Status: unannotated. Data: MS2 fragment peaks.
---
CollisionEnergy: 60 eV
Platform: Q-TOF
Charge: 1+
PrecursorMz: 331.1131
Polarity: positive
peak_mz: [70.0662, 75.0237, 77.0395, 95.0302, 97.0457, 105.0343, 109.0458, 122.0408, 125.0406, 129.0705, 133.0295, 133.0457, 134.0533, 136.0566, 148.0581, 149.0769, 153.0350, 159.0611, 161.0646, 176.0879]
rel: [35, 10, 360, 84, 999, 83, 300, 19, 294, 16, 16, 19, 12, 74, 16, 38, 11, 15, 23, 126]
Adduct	[M+H]+
Formula	C14H19FN2O4S
Groups	carboxylic acid; tertiary amine; sulfonamide; benzene ring; pyrrolidine; aryl fluoride
Smiles	CCNS(=O)(=O)C1CCN(C(C(=O)O)c2ccccc2F)C1
